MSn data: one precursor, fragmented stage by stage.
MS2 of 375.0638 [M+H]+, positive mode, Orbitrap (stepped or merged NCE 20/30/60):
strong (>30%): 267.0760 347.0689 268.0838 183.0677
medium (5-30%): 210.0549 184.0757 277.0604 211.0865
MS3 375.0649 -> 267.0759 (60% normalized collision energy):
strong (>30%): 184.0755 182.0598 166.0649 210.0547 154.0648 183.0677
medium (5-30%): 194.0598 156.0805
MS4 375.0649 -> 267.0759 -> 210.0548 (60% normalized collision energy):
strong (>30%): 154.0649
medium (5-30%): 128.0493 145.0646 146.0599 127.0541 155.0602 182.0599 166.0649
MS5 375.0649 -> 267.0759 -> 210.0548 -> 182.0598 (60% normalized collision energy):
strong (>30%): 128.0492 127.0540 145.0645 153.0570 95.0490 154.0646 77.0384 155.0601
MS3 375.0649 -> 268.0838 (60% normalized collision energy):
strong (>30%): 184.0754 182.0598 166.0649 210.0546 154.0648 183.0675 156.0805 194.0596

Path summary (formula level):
C17H15N2O6S+ -(C2H4O3S)-> C15H11N2O3+ -(C2H3NO)-> C13H8NO2+ -(CO)-> C12H8NO+
C17H15N2O6S+ -(C2H3O3S)-> C15H12N2O3+
{"formula": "C17H14N2O6S", "class": "Organoheterocyclic compounds > Benzopyrans > 1-benzopyrans", "smiles": "CS(=O)(=O)Nc1cc2occ(NC=O)c(=O)c2cc1Oc1ccccc1", "name": "Iguratimod"}
